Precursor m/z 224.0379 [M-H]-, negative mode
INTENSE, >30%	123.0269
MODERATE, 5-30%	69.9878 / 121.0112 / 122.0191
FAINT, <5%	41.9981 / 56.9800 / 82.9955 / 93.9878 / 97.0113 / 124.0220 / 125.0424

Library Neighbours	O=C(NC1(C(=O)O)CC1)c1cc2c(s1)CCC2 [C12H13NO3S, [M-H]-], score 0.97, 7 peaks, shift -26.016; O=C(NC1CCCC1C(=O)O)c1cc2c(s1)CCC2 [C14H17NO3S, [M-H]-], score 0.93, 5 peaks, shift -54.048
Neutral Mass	225.0460
Formula	C10H11NO3S
Fragments	123.0269 C7H7S-, 122.0191 C7H6S-, 121.0112 C7H5S-
Name	2-{4H,5H,6H-cyclopenta[b]thiophen-2-ylformamido}acetic acid
Smiles	O=C(O)CNC(=O)c1cc2c(s1)CCC2
Instrument	Orbitrap ID-X
Collision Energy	NCE 60%
